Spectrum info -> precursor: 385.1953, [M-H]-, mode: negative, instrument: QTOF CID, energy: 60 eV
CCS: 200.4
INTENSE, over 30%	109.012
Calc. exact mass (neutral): 386.2028. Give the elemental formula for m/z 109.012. C6H5S-. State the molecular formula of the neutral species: C22H30N2O2S. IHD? 9. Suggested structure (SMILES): O=C(CCNC(=O)C12CC3CC(CC(C3)C1)C2)NCCSc1ccccc1.
